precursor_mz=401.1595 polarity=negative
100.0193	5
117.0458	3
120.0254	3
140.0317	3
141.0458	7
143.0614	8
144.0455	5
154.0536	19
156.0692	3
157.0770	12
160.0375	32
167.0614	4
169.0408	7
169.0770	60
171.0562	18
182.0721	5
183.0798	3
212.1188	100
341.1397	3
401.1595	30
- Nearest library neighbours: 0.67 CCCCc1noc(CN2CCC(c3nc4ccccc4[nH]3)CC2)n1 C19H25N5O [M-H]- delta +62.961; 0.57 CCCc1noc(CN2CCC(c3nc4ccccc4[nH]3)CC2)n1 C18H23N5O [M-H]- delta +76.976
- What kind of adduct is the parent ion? [M-H]-
- Candidate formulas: C21H21F3N4O (+0.1 ppm), C18H34Cl2FO2P (+2.6 ppm), C20H25F3O5 (+3.4 ppm), C17H30Cl2F2N2O2 (+3.8 ppm), C18H22N6O5 (+4.0 ppm); 64 CHNOPSFCl formulas within 5 ppm
- What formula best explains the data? C21H21F3N4O
- What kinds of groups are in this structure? amide; tertiary amine; benzene ring; piperidine; imidazole; trifluoromethyl
- Structure, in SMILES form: O=C(CN1CCC(c2nc3ccccc3[nH]2)CC1)Nc1ccccc1C(F)(F)F
- Instrument: Orbitrap ID-X, MSn scans merged into one pseudo-MS2
- CE: NCE 20/40/45/60 merged
